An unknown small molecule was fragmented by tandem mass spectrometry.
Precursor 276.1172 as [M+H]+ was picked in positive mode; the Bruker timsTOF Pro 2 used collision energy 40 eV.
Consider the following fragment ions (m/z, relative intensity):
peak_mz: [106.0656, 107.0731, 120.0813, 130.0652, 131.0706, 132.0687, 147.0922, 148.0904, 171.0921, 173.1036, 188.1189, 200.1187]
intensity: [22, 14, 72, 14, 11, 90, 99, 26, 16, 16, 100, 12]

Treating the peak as [M+H]+ leaves a neutral of 276.1172 - 1.0073 = 275.1099 Da.
26 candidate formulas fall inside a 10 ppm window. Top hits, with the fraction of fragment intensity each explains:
C11H18FN3O2S -1.6 ppm, 66%
C14H17N3OS +2.5 ppm, 94%
C9H12F3N7 -2.6 ppm, 69%
C11H15F2N3O3 +6.5 ppm, 63%
C11H21N3OS2 -9.7 ppm, 27%
The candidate C14H17N3OS wins on explained fragment intensity; error +2.5 ppm, RDBE 8.
Key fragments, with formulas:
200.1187 C12H14N3+, loss of C2H4OS
188.1189 C11H14N3+, loss of C3H4OS
171.0921 C11H11N2+, loss of C3H7NOS
Answer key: N-[3-methyl-1-(4-methylphenyl)-1H-pyrazol-5-yl]-2-(methylsulfanyl)acetamide (C14H17N3OS); SMILES CSCC(=O)Nc1cc(C)nn1-c1ccc(C)cc1
